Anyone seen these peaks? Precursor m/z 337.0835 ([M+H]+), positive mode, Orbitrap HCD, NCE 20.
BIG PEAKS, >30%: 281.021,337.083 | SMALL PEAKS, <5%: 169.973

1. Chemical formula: C16H17FN2OS2
2. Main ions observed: 281.021 C12H10FN2OS2+
3. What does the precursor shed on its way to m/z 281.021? C4H8
4. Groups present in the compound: thioether; benzene ring; pyrimidine; aryl fluoride
5. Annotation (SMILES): CCC(C)Sc1nc2c(c(=O)n1-c1ccc(F)cc1)SCC2
